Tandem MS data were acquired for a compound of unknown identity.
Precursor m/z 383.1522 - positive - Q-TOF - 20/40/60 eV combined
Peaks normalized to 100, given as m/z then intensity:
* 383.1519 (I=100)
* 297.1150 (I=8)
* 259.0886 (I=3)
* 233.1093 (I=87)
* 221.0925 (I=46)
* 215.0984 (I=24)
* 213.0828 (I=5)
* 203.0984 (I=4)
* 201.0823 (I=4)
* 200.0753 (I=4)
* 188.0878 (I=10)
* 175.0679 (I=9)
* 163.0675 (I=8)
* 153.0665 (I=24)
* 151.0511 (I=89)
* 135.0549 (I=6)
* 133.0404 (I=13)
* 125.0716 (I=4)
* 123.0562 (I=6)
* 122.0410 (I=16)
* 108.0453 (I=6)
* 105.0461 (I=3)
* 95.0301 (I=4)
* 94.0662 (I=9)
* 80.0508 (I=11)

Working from [M+H]+: M = 383.1522 - 1.0073 = 382.1449 Da.
Of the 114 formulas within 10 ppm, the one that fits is C20H19FN4O3 (+2.1 ppm, RDBE 13).
Which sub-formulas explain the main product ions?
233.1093 C13H14FN2O+, loss of C7H6N2O2
221.0925 C11H13N2O3+, loss of C9H7FN2
215.0984 C13H12FN2+, loss of C7H8N2O3
213.0828 C13H10FN2+, loss of C7H10N2O3
175.0679 C10H8FN2+, loss of C10H12N2O3
163.0675 C9H8FN2+, loss of C11H12N2O3
135.0549 C7H7N2O+, loss of C13H13FN2O2
Interpreted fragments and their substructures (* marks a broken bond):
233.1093 *C1CCOC1c1cnn(-c2ccccc2F)c1
221.0925 *C1OCCC1C(=O)NCc1ccnc(O)c1
175.0679 *C(*)c1cnn(-c2ccccc2F)c1
163.0675 *c1cnn(-c2ccccc2F)c1
Solution: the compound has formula C20H19FN4O3 and SMILES O=C(NCc1ccnc(O)c1)C1CCOC1c1cnn(-c2ccccc2F)c1.
